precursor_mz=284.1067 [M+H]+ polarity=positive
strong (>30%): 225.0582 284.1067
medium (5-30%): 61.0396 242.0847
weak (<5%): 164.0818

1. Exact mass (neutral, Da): 283.0991
2. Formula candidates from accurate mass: C12H17N3O3S (+1.3 ppm), C11H19ClFNO4 (+2.7 ppm), C15H13F4N (+3.6 ppm), C7H12F3N7O2 (-3.7 ppm), C9H15F6NO2 (-4.5 ppm); 15 CHNOPSFCl formulas within 5 ppm
3. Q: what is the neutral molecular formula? C12H17N3O3S
4. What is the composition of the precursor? C12H18N3O3S+
5. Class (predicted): Prenol lipids / Monoterpenoids
6. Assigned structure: CC(C)c1ccc(C(=O)N=C(N)N)cc1S(C)(=O)=O
7. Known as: N-carbamimidoyl-3-methylsulfonyl-4-propan-2-ylbenzamide
8. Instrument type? Orbitrap ID-X
9. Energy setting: NCE 20%
